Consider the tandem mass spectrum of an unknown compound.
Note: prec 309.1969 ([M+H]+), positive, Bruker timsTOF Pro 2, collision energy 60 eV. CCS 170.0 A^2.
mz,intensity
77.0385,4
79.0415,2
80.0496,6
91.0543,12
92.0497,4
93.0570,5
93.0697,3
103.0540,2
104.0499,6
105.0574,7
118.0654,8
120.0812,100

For [M+H]+ the neutral molecule weighs 309.1969 - 1.0073 = 308.1896.
Taking C20H24N2O from the 16 candidates at 10 ppm (+2.5 ppm error, RDBE 10).
Diagnostic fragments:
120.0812 C8H10N+, loss of C12H15NO
118.0654 C8H8N+, loss of C12H17NO
105.0574 C7H7N+, loss of C13H18NO
104.0499 C7H6N+, loss of C13H19NO
93.0570 C6H7N+, loss of C14H18NO
91.0543 C7H7+, loss of C13H18N2O; benzyl/tropylium
80.0496 C5H6N+, loss of C15H19NO
The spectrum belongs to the C20H24N2O compound CC(CNC(=O)C1(Cc2ccccc2)CCC1)c1ccncc1.
